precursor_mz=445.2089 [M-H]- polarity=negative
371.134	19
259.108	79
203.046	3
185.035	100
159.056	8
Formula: C22H30N4O6
Fragments: 371.134 C18H19N4O5-; 259.108 C14H15N2O3-; 185.035 C10H5N2O2-; 159.056 C9H7N2O-
Class: Benzenoids > Benzene and substituted derivatives > Phenylcarbamic acid esters
Smiles: CC(C)(C)OC(=O)Nc1ccc(-c2cc(C(=O)NCCCCCCC(=O)NO)no2)cc1
Instrument: Orbitrap ID-X
Collision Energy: NCE 20%
